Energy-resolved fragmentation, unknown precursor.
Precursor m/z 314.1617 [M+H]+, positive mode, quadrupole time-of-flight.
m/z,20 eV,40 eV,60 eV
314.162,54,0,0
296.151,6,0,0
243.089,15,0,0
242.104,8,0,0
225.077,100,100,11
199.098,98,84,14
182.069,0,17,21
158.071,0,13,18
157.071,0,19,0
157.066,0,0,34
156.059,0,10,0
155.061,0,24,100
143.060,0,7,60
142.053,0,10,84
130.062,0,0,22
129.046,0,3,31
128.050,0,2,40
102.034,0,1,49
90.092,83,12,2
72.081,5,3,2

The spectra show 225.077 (C12H9N4O+) as the strongest signal at low energy, with 155.061 (C10H7N2+) taking its place at high energy.
1. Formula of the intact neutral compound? C16H19N5O2
2. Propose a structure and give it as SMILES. n1c(NC(=O)NC(CC)CO)cc(C)n1-c1cccc(C#N)c1
